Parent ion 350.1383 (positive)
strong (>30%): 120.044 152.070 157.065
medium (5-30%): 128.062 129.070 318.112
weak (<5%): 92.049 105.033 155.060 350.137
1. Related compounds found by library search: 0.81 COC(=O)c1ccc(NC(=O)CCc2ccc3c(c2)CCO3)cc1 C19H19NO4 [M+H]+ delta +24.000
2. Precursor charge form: [M+H]+
3. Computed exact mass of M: 349.1314
4. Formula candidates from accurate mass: C13H20F5NO4 (-0.6 ppm), C21H19NO4 (-1.1 ppm), C12H21FN5O4P (-1.4 ppm), C22H20FNS (+2.8 ppm), C14H25ClN3O3P (-3.4 ppm); 35 CHNOPSFCl formulas within 5 ppm
5. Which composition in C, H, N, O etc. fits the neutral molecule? C21H19NO4
6. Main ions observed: 318.112 C20H16NO3+, 157.065 C11H9O+, 152.070 C8H10NO2+, 129.070 C10H9+, 120.044 C7H6NO+
7. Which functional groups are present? ester; amide; methoxy; benzene ring; furan
8. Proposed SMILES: COC(=O)c1ccccc1NC(=O)CCc1ccc(-c2ccccc2)o1
9. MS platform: Orbitrap ID-X
10. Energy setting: NCE 15/20/60 merged
